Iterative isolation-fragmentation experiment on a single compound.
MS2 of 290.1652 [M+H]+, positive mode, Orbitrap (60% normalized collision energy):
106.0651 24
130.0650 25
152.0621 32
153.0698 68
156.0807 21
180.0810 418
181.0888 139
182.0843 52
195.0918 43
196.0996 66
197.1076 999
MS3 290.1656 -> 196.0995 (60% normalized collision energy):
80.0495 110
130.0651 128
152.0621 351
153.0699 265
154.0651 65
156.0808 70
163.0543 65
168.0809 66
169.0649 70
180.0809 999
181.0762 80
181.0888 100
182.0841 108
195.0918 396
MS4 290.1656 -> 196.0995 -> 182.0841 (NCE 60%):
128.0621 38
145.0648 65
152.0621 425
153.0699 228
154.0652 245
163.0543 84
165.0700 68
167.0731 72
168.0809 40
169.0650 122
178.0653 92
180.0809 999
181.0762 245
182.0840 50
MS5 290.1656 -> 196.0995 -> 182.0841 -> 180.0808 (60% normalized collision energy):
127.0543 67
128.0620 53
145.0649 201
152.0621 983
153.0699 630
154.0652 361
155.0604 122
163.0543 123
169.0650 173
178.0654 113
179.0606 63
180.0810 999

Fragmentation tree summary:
C19H20N3+ -(C6H8N)-> C13H12N2+ -(CH2)-> C12H10N2+
{"formula": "C19H19N3", "smiles": "c1(C(c2ccc(N)cc2)c2ccc(N)cc2)ccc(N)cc1"}
